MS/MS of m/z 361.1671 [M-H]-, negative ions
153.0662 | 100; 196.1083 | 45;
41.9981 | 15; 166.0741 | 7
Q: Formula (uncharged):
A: C18H23FN4O3
Q: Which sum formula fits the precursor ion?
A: C18H22FN4O3-
Q: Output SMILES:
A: CCc1ccc(NC(=O)N2CCC3(C2)NC(=O)N(C(C)C)C3=O)cc1F
Q: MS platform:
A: Orbitrap ID-X
Q: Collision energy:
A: NCE 60
